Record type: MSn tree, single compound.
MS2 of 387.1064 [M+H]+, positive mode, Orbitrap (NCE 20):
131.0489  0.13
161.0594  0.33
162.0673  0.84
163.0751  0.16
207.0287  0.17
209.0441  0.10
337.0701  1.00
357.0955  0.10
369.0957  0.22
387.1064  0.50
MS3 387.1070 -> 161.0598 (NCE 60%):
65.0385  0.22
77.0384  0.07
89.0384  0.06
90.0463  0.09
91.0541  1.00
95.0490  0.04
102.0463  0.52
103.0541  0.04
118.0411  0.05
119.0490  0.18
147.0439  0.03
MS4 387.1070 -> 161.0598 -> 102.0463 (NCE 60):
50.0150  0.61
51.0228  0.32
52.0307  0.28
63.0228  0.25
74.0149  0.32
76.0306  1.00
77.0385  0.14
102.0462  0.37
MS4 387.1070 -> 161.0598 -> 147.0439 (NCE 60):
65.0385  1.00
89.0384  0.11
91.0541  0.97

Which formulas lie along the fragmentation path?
C20H19O8+ -(C10H10O6)-> C10H9O2+ -(C2H3O2)-> C8H6+
C20H19O8+ -(C10H10O6)-> C10H9O2+ -(CH2)-> C9H7O2+
Which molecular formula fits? C20H18O8. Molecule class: Coumarinolignans. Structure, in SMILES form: COc1cc(C2Oc3c(OC)cc4ccc(=O)oc4c3OC2CO)ccc1O. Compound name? Cleomiscosin A.
